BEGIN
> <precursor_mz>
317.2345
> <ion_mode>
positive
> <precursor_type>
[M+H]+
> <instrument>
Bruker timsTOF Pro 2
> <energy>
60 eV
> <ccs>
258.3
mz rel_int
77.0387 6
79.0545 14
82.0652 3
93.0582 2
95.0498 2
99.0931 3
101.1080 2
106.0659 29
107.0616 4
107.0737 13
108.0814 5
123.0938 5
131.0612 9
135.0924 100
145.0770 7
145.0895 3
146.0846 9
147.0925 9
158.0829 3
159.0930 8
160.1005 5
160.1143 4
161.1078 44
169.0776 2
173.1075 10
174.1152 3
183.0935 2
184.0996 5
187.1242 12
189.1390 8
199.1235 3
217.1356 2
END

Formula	C18H28N4O
Smiles	CCc1ccc(N2CCC(C(=O)N3CCN(C)CC3)CC2)nc1
